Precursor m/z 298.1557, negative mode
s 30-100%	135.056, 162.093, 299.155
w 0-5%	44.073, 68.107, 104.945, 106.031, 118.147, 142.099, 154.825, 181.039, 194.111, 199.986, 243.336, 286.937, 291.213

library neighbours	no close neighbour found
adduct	[M-H]-
candidate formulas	C17H21N3O2 (-1.3 ppm), C10H21N9S (-3.6 ppm), C10H26FN5S2 (+5.4 ppm); 22 CHNOPSFCl formulas within 10 ppm
formula	C17H21N3O2
smiles	Cc1ccccc1CCC(=O)NC1(c2ncc[nH]2)CCOC1
instrument	Bruker timsTOF Pro 2
collision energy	20 eV
ccs	182.4
